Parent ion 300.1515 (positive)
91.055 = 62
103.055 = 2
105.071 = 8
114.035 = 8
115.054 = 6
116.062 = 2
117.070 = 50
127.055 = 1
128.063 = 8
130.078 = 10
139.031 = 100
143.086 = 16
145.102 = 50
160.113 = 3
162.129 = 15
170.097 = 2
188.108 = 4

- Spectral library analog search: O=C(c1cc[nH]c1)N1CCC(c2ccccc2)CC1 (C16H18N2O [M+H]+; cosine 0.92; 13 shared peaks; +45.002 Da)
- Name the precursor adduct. [M+H]+
- Which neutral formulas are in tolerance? C9H20ClF2N7 (+1.8 ppm), C11H26ClN3O2S (+2.7 ppm), C17H18FN3O (+2.8 ppm), C13H24ClF2NO2 (-7.2 ppm), C13H27Cl2NO2 (+7.8 ppm); 24 CHNOPSFCl formulas within 10 ppm
- Assigned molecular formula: C17H18FN3O
- Exercise: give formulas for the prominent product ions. 145.102 C11H13+; 139.031 C6H4FN2O+; 128.063 C5H7FN3+
- What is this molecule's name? 3-benzyl-N-(3-fluoropyridin-4-yl)pyrrolidine-1-carboxamide
- Annotation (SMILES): O=C(Nc1ccncc1F)N1CCC(Cc2ccccc2)C1
- Instrument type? Bruker timsTOF Pro 2
- Which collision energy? 40 eV
- CCS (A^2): 175.9
